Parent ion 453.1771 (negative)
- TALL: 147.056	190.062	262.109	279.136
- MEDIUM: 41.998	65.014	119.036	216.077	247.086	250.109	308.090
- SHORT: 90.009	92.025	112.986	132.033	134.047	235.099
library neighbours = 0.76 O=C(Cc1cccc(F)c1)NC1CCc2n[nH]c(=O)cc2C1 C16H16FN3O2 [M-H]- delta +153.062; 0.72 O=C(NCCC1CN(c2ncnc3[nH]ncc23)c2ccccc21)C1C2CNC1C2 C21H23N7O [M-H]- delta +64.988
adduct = [M-H]-
formula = C24H22N8O2
fragments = 262.109 C15H12N5-, 190.062 C9H8N3O2-, 147.056 C8H7N2O-
smiles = Cn1c(=O)[nH]c2ccc(C(=O)NCCC3CN(c4ncnc5[nH]ncc45)c4ccccc43)cc21
instrument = Orbitrap ID-X
collision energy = NCE 45
